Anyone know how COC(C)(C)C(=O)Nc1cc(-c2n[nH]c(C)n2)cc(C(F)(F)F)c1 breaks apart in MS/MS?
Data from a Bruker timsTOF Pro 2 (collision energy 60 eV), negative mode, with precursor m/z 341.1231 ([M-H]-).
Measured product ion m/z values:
144.019 : 107
158.023 : 999 (C7H3F3N-)
170.021 : 92 (C8H3F3N-)
183.018 : 409
183.035 : 226
185.032 : 658
185.046 : 130
198.040 : 110
207.019 : 228
213.053 : 757
222.052 : 120
225.028 : 487
225.051 : 524
240.063 : 752
241.071 : 378 (C10H8F3N4-)
248.052 : 124
251.052 : 100
253.058 : 226
253.069 : 133 (C11H8F3N4-)
267.050 : 873 (C11H6F3N4O-)
Ion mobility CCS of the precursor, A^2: 187.7
